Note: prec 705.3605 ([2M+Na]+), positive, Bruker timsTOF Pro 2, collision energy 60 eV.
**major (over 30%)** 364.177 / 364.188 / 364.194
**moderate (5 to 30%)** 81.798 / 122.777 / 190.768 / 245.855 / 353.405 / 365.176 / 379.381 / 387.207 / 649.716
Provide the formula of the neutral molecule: C18H23N5O2.
